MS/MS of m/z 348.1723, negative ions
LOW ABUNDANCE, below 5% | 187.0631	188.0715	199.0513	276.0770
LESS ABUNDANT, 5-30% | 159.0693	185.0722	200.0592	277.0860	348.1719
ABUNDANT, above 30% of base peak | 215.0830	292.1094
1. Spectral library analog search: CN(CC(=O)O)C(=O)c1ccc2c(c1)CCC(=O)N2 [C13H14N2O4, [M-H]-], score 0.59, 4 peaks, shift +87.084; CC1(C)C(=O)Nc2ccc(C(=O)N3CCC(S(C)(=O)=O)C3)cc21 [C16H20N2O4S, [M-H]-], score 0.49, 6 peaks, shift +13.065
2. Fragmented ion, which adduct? [M-H]-
3. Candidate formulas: C14H28F4NO2P (+0.6 ppm), C21H23N3O2 (+1.6 ppm), C17H29ClFNO3 (-6.9 ppm); 40 CHNOPSFCl formulas within 10 ppm
4. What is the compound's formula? C21H23N3O2
5. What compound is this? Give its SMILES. CC1(C)C(=O)Nc2ccc(C(=O)N3CC(C)(C)C3c3cccnc3)cc21
6. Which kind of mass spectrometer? Bruker timsTOF Pro 2
7. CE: 40 eV
8. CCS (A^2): 196.4
